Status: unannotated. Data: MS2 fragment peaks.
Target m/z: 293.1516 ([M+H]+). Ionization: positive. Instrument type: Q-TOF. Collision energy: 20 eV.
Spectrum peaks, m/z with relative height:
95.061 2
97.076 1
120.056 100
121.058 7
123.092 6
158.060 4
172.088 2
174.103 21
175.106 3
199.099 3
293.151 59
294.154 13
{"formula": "C16H16N6", "smiles": "CC(C)C(Nc1ccc(C#N)cn1)c1nnc2ccccn12"}
